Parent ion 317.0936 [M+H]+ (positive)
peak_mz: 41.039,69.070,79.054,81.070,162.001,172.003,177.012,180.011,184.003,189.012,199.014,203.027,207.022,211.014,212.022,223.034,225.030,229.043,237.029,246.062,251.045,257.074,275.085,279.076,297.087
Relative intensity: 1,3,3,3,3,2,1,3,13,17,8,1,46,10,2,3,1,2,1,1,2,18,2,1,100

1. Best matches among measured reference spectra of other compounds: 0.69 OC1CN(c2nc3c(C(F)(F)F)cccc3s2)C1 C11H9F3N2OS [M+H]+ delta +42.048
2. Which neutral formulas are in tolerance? C14H15F3N2OS (+1.9 ppm), C13H20ClF3OS (-3.9 ppm), C15H18ClFO4 (-4.6 ppm), C19H12N2O3 (+4.8 ppm); 34 CHNOPSFCl formulas within 5 ppm
3. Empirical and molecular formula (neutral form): C14H15F3N2OS
4. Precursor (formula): C14H16F3N2OS+
5. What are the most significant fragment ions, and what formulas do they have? 297.087 C14H15F2N2OS+, 257.074 C14H13N2OS+, 211.014 C9H5F2N2S+, 199.014 C8H5F2N2S+, 184.003 C8H4F2NS+
6. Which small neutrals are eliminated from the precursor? FH (hydrogen fluoride) to 297.087
7. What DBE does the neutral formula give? 7
8. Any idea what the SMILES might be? OCC1CCN(c2nc3c(C(F)(F)F)cccc3s2)CC1
9. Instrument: Orbitrap ID-X
10. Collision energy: NCE 60%
